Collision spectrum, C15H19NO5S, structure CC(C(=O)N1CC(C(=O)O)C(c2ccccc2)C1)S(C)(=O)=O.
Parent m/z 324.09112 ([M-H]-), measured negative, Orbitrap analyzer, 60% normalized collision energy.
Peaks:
(41.99800,3) CNO-;(63.96182,29) O2S-;(78.98529,100) CH3O2S-;(79.95674,5) O3S-;(91.99314,7) C2H4O2S-
(107.01669,53) C3H7O2S-;(117.07043,54) C9H9-;(190.08688,11) C11H12NO2-
